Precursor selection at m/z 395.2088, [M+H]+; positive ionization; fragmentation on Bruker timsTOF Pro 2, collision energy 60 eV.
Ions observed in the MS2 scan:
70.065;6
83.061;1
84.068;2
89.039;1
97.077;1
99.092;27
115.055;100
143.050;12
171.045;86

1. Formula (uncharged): C22H26N4O3
2. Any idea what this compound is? 3-{4-[(5-tert-butyl-1,2,4-oxadiazol-3-yl)methyl]piperazine-1-carbonyl}naphthalen-2-ol
3. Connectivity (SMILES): CC(C)(C)c1nc(CN2CCN(C(=O)c3cc4ccccc4cc3O)CC2)no1
